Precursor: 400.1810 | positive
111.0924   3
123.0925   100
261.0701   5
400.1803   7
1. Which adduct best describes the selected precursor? [M+H]+
2. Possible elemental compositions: C20H25N5O2S (+2.1 ppm), C12H30ClN9S2 (-4.2 ppm), C19H29NO6S (+5.4 ppm), C15H28F6NO2P (-6.2 ppm), C20H22FN5O3 (+7.7 ppm); 93 CHNOPSFCl formulas within 10 ppm
3. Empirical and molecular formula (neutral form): C20H25N5O2S
4. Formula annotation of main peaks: 261.0701 C13H13N2O2S+; 123.0925 C7H11N2+; 111.0924 C6H11N2+
5. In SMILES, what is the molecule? Cc1nn(C)c(C)c1CNC(=O)CCn1cnc2sc3c(c2c1=O)CCCC3
6. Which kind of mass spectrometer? Bruker timsTOF Pro 2
7. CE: 20 eV
8. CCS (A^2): 182.0
